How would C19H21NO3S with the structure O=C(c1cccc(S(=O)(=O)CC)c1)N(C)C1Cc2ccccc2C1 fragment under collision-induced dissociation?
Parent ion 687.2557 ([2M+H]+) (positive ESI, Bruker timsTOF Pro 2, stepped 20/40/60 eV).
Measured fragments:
117.0703,"25" C9H9+
228.0693,"28" C10H14NO3S+
344.1319,"100" C19H22NO3S+
